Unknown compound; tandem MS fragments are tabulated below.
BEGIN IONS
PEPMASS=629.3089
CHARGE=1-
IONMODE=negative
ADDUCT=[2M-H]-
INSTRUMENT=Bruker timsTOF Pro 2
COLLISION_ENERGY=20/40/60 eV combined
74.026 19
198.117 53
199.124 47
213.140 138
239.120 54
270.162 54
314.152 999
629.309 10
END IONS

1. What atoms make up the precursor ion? C34H41N6O6-
2. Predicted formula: C17H21N3O3
3. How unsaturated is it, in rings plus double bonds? 9
4. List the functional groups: carboxylic acid; amide; benzene ring; imidazole
5. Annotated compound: 2-[2-(2-cyclohexyl-1H-1,3-benzodiazol-1-yl)acetamido]acetic acid
6. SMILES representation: O=C(O)CNC(=O)Cn1c(C2CCCCC2)nc2ccccc21
